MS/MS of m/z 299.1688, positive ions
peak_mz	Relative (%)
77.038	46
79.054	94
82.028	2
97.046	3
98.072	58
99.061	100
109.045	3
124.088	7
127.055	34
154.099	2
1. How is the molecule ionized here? [M+H]+
2. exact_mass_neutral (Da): 298.1605
3. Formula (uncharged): C14H20F2N4O
4. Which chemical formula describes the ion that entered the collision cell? C14H21F2N4O+
5. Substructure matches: amide
6. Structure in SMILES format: Cc1nc(C)n(C2CN(C(=O)C3CCCCC3(F)F)C2)n1
7. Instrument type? Bruker timsTOF Pro 2
8. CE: 60 eV
9. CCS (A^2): 171.3
